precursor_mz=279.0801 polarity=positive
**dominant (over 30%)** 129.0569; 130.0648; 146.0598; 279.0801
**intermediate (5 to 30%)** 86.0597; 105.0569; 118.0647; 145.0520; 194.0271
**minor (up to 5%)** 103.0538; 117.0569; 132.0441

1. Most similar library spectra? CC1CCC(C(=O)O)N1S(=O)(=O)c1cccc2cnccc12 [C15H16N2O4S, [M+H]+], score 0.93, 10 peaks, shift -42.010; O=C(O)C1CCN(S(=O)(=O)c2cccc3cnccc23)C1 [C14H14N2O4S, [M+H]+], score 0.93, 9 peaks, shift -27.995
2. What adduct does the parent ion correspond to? [M+H]+
3. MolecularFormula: C13H14N2O3S
4. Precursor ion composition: C13H15N2O3S+
5. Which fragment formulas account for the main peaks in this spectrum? 194.0271 C9H8NO2S+, 130.0648 C9H8N+, 129.0569 C9H7N+, 86.0597 C4H8NO+
6. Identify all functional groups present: sulfonamide; benzene ring; pyridine; morpholine
7. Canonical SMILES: O=S(=O)(c1cccc2cnccc12)N1CCOCC1
8. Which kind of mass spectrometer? Orbitrap ID-X
9. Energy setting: NCE 20/45/60 merged
